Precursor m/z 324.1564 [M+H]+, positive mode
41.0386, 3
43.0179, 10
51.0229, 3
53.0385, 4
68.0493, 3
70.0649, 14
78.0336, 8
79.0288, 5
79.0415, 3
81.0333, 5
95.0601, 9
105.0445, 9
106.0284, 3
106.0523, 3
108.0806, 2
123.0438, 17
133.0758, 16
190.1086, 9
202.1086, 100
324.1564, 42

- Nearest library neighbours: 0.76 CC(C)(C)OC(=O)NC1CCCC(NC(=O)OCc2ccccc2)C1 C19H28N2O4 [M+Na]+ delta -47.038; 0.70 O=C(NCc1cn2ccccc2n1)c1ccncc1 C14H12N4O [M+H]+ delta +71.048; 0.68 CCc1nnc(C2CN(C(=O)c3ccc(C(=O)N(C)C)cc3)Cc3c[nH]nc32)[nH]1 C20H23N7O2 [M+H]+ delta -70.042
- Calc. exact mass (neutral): 323.1495
- Assigned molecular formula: C16H17N7O
- Which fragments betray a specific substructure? 70.0649 = pyrrolinium (proline/pyrrolidine immonium)
- Predicted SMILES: O=C(NCc1nnc2ccc(N3CCCC3)nn12)c1ccncc1
- MS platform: Orbitrap ID-X, MSn scans merged into one pseudo-MS2
- Energy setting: stepped or merged NCE 20/40/45/60
